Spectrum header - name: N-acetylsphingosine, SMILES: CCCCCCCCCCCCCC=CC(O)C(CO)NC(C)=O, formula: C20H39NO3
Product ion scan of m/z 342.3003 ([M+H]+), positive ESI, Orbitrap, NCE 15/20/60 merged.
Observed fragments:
60.044(9) C2H6NO+, 82.065(12) C5H8N+, 96.081(4) C6H10N+, 121.101(6) C9H13+, 135.117(5) C10H15+, 247.242(11) C18H31+, 252.269(4) C17H34N+, 264.269(100) C18H34N+, 265.253(5) C18H33O+, 294.280(16) C19H36NO+, 306.279(57) C20H36NO+, 324.290(37) C20H38NO2+
